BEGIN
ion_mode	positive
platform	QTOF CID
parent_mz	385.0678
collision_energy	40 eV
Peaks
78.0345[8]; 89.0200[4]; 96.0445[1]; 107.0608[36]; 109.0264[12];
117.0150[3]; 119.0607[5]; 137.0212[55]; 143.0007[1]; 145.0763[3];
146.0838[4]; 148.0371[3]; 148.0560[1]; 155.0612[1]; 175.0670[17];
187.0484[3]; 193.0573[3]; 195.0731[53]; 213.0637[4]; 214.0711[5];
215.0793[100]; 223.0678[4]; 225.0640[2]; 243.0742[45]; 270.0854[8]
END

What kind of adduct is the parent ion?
[M+H]+
What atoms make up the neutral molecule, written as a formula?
C16H12ClF3N4O2
Tentative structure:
FC(F)(F)C1(c2nc(-c3ccc(Cl)o3)no2)CCN(c2ccccn2)C1
Annotated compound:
2-{3-[3-(5-chlorofuran-2-yl)-1,2,4-oxadiazol-5-yl]-3-(trifluoromethyl)pyrrolidin-1-yl}pyridine
